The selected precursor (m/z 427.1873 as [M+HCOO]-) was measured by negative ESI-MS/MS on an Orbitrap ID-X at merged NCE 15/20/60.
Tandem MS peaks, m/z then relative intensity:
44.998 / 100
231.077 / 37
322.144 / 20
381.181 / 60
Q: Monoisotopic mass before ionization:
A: 382.1893
Q: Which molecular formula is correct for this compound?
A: C22H26N2O4
Q: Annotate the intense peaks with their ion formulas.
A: 381.181 C22H25N2O4-; 322.144 C20H20NO3-; 231.077 C12H11N2O3-
Q: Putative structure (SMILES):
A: COc1ccc(CCC(=O)Nc2ccc(OC)c(N3CCCCC3=O)c2)cc1
